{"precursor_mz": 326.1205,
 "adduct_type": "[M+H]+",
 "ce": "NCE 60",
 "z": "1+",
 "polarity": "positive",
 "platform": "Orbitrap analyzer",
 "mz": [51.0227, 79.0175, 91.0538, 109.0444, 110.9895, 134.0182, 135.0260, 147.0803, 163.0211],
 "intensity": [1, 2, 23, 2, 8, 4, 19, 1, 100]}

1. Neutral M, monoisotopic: 325.1136
2. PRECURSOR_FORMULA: C19H20NO2S+
3. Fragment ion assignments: 163.0211 C9H7OS+; 135.0260 C8H7S+; 134.0182 C8H6S+; 91.0538 C7H7+
4. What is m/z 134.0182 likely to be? C8H6S+
5. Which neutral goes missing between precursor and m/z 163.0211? C10H13NO
6. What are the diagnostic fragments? 91.0538 = benzyl/tropylium
7. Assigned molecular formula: C19H19NO2S
8. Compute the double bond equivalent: 11
9. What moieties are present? amide; benzene ring; furan; thiophene
10. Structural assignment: O=C(CCCc1ccccc1)NCc1ccc(-c2ccsc2)o1
